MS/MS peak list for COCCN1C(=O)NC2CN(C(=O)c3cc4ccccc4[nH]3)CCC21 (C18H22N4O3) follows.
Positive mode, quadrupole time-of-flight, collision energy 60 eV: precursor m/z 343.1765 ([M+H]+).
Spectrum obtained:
80.0499 (2, C5H6N+), 82.0658 (7, C5H8N+), 87.0557 (2, C3H7N2O+), 89.0390 (72), 96.0451 (2, C5H6NO+), 99.0556 (3, C4H7N2O+), 116.0501 (70, C8H6N+), 125.0717 (4, C6H9N2O+), 144.0450 (100, C9H6NO+), 168.1143 (22, C8H14N3O+)
